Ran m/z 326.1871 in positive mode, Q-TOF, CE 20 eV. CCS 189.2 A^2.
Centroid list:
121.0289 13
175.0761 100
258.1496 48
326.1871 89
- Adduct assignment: [M+H]+
- Give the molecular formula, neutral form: C19H23N3O2
- What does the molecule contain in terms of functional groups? amide, benzene ring, piperidine, imidazole
- Structure, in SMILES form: c1cn(C2CCCN(C(=O)c3ccc(OCC4CC4)cc3)C2)cn1
